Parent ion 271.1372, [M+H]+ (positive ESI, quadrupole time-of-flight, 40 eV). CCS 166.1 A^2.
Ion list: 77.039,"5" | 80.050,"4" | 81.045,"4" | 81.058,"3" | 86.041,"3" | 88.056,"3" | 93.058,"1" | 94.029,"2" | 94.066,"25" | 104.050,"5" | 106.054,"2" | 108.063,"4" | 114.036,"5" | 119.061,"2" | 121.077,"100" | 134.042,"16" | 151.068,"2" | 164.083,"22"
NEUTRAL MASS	270.1292
PRECURSOR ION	C12H17F2N4O+
FRAGMENTS	164.083 C8H10N3O+; 134.042 C5H6F2NO+; 121.077 C7H9N2+; 114.036 C5H5FNO+; 108.063 C4H8F2N+; 86.041 C4H5FN+
FORMULA	C12H16F2N4O
RDBE	6
GROUPS	urea; pyrrolidine; pyrazole
SMILES	c1n[nH]c2c1CC(NC(=O)N1CCC(F)(F)C1)CC2
